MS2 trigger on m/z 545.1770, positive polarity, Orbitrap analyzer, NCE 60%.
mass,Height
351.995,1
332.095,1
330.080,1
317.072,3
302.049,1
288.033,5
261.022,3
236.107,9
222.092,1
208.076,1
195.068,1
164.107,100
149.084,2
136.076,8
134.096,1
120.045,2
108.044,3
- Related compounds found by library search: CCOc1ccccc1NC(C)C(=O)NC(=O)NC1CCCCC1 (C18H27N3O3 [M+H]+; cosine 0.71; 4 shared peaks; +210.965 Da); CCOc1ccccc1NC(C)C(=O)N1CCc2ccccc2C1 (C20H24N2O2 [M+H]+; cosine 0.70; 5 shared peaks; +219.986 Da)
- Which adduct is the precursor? [M]+
- Formula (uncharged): C27H33N2O6S2+
- Is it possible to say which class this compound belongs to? Benzenoids > Benzene and substituted derivatives > Diphenylmethanes
- Structure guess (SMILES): CCN(CC)c1ccc(C(=C2C=CC(=[N+](CC)CC)C=C2)c2cc(S(=O)(=O)O)ccc2S(=O)(=O)O)cc1
- Structure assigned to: 4-{[4-(Diethylamino)phenyl](2,5-disulfophenyl)methylidene}-N,N-diethylcyclohexa-2,5-dien-1-iminium
